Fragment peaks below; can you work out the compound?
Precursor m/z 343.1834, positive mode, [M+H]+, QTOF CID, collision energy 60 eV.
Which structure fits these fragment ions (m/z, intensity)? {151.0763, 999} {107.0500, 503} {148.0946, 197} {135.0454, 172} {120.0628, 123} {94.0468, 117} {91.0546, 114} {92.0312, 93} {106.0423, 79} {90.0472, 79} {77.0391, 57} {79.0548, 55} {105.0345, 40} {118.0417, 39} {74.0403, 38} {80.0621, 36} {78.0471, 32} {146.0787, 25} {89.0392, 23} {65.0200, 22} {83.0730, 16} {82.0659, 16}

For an [M+H]+ ion, the uncharged species has mass 343.1834 - 1.0073 = 342.1761 Da.
Accurate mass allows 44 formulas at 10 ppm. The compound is C17H24F2N2O3 (+1.8 ppm, 6 rings plus double bonds).
Major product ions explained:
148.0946 C7H12F2N+, loss of C10H13NO3
120.0628 C5H8F2N+, loss of C12H17NO3
94.0468 C3H6F2N+, loss of C14H19NO3
92.0312 C3H4F2N+, loss of C14H21NO3
91.0546 C7H7+, loss of C10H18F2N2O3; benzyl/tropylium
These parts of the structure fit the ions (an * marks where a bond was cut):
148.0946 *C1CCN(CC(F)F)CC1
It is N-[1-(2,2-difluoroethyl)piperidin-4-yl]-2-(3,4-dimethoxyphenyl)acetamide, C17H24F2N2O3; SMILES string COc1ccc(CC(=O)NC2CCN(CC(F)F)CC2)cc1OC.
